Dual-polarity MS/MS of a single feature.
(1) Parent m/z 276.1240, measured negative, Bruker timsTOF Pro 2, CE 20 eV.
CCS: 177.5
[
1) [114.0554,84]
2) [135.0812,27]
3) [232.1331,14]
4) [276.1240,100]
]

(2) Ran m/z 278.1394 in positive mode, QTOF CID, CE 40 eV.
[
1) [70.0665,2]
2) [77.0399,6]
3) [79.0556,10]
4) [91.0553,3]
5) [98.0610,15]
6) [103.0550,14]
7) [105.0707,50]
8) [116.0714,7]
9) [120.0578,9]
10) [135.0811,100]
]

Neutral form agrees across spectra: 277.1313 from 276.1240 as [M-H]-, 277.1321 from 278.1394 as [M+H]+.
Formula	C15H19NO4
Fragments	from the [M+H]+ precursor, 135.0811 C9H11O+; 105.0707 C8H9+; 103.0550 C8H7+; 98.0610 C5H8NO+; 79.0556 C6H7+
Smiles	COc1cccc(C(C)C(=O)N2CCC(C(=O)O)C2)c1
